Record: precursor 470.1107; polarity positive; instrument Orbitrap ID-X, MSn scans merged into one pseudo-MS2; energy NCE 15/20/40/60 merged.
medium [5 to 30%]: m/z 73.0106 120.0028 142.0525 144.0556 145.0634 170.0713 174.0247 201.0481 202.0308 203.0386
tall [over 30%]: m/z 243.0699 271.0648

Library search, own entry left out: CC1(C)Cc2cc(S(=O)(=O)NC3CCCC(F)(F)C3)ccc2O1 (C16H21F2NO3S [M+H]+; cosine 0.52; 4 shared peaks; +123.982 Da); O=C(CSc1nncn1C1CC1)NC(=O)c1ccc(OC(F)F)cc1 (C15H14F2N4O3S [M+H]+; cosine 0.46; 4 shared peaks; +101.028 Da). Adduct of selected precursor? [M+H]+. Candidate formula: C25H19N5OS2. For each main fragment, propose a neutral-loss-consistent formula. 271.0648 C13H11N4OS+, 243.0699 C12H11N4S+, 203.0386 C9H7N4S+, 202.0308 C9H6N4S+, 73.0106 C3H5S+. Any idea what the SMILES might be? CCC(Sc1nnc2c(n1)[nH]c1ccccc12)C(=O)N1c2ccccc2Sc2ccccc21. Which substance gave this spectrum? inauhzin.
